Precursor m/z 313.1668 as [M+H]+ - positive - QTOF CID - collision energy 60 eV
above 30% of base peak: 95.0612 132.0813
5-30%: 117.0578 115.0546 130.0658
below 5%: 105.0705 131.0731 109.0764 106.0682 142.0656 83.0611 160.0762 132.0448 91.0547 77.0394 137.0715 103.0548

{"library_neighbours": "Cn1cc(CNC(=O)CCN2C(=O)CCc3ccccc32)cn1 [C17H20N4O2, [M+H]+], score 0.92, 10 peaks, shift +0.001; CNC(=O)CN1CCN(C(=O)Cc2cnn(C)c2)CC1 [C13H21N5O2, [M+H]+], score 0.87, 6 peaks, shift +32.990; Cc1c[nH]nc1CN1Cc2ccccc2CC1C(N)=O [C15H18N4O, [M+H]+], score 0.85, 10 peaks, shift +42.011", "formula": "C17H20N4O2", "precursor_ion": "C17H21N4O2+", "fragments": "132.0813 C9H10N+, 117.0578 C8H7N+, 95.0612 C5H7N2+", "smiles": "Cn1cc(CCC(=O)N2CC(C(N)=O)Cc3ccccc32)cn1"}
